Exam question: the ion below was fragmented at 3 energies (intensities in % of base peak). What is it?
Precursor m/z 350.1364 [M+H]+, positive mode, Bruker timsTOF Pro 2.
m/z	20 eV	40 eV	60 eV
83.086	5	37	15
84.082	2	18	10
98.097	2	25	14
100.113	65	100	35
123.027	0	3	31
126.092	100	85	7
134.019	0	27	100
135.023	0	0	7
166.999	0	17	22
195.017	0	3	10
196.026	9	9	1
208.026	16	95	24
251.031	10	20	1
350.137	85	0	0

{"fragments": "251.031 C11H11N2OS2+, 208.026 C10H10NS2+, 195.017 C9H9NS2+, 126.092 C7H12NO+, 100.113 C6H14N+, 98.097 C6H12N+, 84.082 C5H10N+, 83.086 C6H11+", "formula": "C17H23N3OS2", "smiles": "C(Cc1ccc(-c2csc(C)n2)s1)NC(=O)N1CCCC(C)C1"}
